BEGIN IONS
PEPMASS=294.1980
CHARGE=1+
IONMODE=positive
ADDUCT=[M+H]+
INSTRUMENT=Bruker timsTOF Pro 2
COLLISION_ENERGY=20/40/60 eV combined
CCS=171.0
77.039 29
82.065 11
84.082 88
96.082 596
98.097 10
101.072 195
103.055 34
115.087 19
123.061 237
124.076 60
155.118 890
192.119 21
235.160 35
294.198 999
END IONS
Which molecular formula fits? C16H24FN3O. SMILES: CNC(=O)CN1CCC(NCc2ccc(C)c(F)c2)CC1. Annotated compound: 2-(4-{[(3-fluoro-4-methylphenyl)methyl]amino}piperidin-1-yl)-N-methylacetamide.
